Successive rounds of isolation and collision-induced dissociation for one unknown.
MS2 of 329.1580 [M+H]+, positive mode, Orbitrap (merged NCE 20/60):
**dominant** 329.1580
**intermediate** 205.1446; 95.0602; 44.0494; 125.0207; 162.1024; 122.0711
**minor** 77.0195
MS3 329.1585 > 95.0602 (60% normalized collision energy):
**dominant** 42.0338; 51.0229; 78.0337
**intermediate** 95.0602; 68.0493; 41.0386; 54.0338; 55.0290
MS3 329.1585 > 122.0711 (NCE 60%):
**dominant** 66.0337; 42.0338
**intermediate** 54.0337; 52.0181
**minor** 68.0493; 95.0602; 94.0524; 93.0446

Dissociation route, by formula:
C15H20F3N4O+ -(C10H13F3N2O)-> C5H7N2+
C15H20F3N4O+ -(C9H12F3NO)-> C6H8N3+
{"formula": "C15H19F3N4O", "smiles": "Cc1cc(N2CC3CN(C(=O)CCC(F)(F)F)CC3C2)ncn1"}
